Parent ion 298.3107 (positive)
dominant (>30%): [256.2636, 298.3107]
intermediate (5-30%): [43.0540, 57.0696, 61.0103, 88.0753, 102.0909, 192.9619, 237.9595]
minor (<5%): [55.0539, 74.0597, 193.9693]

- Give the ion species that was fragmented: [M+H]+
- Neutral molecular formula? C19H39NO
- Telltale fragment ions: 57.0696 = butyl cation
- Compound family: Lipids and lipid-like molecules / Fatty Acyls
- Proposed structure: CCCCCCCCCCCCCCCC(=O)NC(C)C
- Title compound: Palmitoylisopropylamide
- MS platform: Orbitrap ID-X
- Which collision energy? merged NCE 20/45/60
